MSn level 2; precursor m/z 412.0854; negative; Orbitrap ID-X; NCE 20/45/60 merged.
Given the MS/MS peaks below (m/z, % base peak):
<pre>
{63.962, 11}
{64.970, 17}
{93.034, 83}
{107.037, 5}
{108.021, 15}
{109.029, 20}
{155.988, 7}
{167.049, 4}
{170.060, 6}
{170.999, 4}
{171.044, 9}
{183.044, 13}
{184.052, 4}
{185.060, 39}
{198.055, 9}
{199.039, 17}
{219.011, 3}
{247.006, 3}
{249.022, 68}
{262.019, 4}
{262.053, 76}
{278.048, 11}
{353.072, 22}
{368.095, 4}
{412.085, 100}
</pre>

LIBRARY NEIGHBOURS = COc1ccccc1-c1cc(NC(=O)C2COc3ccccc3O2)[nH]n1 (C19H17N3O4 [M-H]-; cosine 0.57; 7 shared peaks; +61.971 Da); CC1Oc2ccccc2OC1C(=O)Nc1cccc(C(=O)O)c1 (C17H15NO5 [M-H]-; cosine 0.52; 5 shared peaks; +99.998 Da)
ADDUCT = [M-H]-
FORMULA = C21H19NO6S
FRAGMENTS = 353.072 C19H15NO4S-, 262.053 C13H12NO3S-, 249.022 C12H9O4S-, 185.060 C12H9O2-, 109.029 C6H5O2-, 108.021 C6H4O2-, 93.034 C6H5O-, 64.970 HO2S-
SMILES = COc1ccccc1Oc1ccc(S(=O)(=O)NCc2ccc(C(=O)O)cc2)cc1
